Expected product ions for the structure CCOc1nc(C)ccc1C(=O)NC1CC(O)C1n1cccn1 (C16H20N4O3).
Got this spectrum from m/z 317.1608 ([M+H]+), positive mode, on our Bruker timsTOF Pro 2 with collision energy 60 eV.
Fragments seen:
80.0503 40 C5H6N+
81.0345 2
91.0550 2
92.0500 15 C6H6N+
94.0657 2 C6H8N+
108.0448 47 C6H6NO+
118.0660 3 C8H8N+
120.0449 5 C7H6NO+
136.0398 100 C7H6NO2+
138.0554 6 C7H8NO2+
